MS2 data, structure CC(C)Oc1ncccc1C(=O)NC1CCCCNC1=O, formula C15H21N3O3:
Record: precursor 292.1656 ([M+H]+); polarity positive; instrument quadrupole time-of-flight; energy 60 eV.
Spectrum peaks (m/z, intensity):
major (over 30%): 84.081	122.024	94.029 | moderate (5 to 30%): 66.034 | minor (up to 5%): 67.018	121.040	124.040	93.044
Ion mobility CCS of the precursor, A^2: 167.4
